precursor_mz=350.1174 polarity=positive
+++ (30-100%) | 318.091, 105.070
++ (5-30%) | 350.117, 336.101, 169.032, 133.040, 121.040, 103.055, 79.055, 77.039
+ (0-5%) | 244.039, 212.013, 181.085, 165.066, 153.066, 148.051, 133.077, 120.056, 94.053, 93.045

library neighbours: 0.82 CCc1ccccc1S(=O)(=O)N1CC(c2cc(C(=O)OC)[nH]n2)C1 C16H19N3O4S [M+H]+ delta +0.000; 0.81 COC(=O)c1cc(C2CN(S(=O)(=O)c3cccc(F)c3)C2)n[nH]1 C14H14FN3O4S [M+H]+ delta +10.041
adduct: [M+H]+
formula: C16H19N3O4S
diagnostic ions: 77.039 = phenyl
rdbe: 9
groups: ester, methoxy, sulfonamide, benzene ring, pyrazole
smiles: COC(=O)c1cc(C2CN(S(=O)(=O)c3ccc(C)cc3C)C2)n[nH]1
instrument: Bruker timsTOF Pro 2
collision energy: stepped 20/40/60 eV
ccs: 184.0
